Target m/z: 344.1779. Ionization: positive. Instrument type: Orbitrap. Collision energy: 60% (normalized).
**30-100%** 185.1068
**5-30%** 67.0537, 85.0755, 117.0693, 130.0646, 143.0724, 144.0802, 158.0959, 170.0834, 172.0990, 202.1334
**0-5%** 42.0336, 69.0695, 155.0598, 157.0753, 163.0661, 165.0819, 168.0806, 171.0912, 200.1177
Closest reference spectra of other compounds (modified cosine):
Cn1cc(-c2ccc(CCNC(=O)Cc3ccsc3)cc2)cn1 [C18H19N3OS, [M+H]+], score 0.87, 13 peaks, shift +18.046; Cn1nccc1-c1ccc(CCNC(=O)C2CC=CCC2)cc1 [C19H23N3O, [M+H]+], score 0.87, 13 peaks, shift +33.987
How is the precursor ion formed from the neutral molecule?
[M+H]+
Anyone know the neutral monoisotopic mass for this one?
343.1718
Chemical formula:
C19H25N3OS
Putative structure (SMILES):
Cn1cc(-c2ccc(CCNC(=O)CSC3CCCC3)cc2)cn1
